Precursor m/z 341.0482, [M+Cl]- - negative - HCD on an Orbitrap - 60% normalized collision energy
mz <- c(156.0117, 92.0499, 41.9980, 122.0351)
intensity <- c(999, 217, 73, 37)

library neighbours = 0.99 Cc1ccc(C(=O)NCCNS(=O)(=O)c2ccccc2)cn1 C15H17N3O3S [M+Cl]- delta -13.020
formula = C13H14N4O3S
diagnostic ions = 41.9980 = cyanate
groups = amide, sulfonamide, benzene ring
smiles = O=C(NCCNS(=O)(=O)c1ccccc1)c1cnccn1
